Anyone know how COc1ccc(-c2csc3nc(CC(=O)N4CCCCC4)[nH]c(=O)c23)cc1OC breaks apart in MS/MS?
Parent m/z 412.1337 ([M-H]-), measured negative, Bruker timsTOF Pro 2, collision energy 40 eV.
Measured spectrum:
66.000	2
269.002	5
283.019	5
296.999	19
311.013	6
312.022	23
327.046	39
354.094	34
367.101	2
368.108	17
382.087	100
396.103	26
397.111	29
412.135	27
CCS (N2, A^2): 202.5
